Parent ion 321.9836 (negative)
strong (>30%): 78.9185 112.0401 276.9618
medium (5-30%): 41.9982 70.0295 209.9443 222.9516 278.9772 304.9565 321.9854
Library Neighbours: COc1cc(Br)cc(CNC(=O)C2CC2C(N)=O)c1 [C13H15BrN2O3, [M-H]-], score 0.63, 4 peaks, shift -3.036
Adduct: [M-H]-
Formula: C12H10BrN3O3
Fragments: 278.9772 C11H8BrN2O2-, 276.9618 C11H6BrN2O2-, 112.0401 C5H6NO2-, 78.9185 Br-, 70.0295 C3H4NO-
Smiles: C1(N2Cc3cc(Br)cnc3C2=O)CCC(=O)NC1=O
Instrument: Orbitrap ID-X
Collision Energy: 45% (normalized)
